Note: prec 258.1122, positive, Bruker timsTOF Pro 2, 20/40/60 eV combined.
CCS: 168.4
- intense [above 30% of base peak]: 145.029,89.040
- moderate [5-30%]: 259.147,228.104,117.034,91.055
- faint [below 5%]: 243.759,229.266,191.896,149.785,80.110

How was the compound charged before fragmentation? [M+H-H2O]+
Monoisotopic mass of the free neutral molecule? 275.1158
From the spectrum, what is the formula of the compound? C15H17NO4
Identity: 5-{[(cyclopent-3-en-1-yl)formamido]methyl}-2-methoxybenzoic acid
In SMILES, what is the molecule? COc1ccc(CNC(=O)C2CC=CC2)cc1C(=O)O
